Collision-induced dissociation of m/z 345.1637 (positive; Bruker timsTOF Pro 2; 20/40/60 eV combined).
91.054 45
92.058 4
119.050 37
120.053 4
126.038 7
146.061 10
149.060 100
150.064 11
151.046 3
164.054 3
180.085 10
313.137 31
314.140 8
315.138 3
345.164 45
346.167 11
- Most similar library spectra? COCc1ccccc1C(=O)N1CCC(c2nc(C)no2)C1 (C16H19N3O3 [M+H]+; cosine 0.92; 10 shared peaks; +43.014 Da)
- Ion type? [M+H]+
- Provide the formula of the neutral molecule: C19H24N2O2S
- Peaks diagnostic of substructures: 91.054 = benzyl/tropylium
- Canonical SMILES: COCc1ccccc1C(=O)N1CCCC(c2nc(C)c(C)s2)C1
